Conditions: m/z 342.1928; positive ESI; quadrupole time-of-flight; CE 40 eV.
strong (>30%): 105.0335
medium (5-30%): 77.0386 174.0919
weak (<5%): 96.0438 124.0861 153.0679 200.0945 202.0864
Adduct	[M+H]+
Formula	C18H23N5O2
Name	1-benzoyl-N-{[4-(propan-2-yl)-4H-1,2,4-triazol-3-yl]methyl}pyrrolidine-2-carboxamide
Smiles	c1(C(=O)N2CCCC2C(=O)NCc2nncn2C(C)C)ccccc1
